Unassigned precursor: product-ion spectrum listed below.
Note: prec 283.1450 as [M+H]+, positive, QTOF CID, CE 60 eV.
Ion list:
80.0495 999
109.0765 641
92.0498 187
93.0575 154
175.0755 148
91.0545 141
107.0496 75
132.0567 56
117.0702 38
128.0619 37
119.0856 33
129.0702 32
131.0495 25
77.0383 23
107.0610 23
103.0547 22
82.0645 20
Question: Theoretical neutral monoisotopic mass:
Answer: 282.1368
Question: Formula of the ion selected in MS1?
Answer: C17H19N2O2+
Question: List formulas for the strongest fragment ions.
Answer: 175.0755 C11H11O2+; 132.0567 C9H8O+; 109.0765 C6H9N2+; 107.0496 C7H7O+; 93.0575 C6H7N+; 92.0498 C6H6N+; 91.0545 C7H7+; 80.0495 C5H6N+
Question: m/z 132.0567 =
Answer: C9H8O+
Question: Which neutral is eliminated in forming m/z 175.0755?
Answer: C6H8N2
Question: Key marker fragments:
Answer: 91.0545 = benzyl/tropylium
Question: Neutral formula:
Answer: C17H18N2O2
Question: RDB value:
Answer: 10
Question: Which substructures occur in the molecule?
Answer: amide, phenol, benzene ring, pyridine
Question: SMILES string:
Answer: O=C(NCc1cccnc1)c1ccc2c(c1O)CCCC2
